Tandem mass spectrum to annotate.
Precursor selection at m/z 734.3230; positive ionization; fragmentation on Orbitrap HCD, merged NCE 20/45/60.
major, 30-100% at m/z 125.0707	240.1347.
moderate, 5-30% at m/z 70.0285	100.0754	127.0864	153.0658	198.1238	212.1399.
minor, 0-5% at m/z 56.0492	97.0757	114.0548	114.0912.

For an [M+H]+ ion, the uncharged species has mass 734.3230 - 1.0073 = 733.3157 Da.
Of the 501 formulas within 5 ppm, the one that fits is C40H49Cl2N5O4 (-0.6 ppm, RDBE 18).
The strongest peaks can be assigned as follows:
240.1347 C11H18N3O3+, loss of C29H32Cl2N2O
127.0864 C6H11N2O+, loss of C34H39Cl2N3O3
125.0707 C6H9N2O+, loss of C34H41Cl2N3O3
100.0754 C5H10NO+, loss of C35H40Cl2N4O3; methylene-morpholinium
70.0285 C3H4NO+, loss of C37H46Cl2N4O3
Final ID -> CCOc1cc(C(C)(C)C)ccc1C1=NC(C)(c2ccc(Cl)cc2)C(C)(c2ccc(Cl)cc2)N1C(=O)N1CCN(CC(=O)N2CCOCC2)CC1 | C40H49Cl2N5O4
Alternative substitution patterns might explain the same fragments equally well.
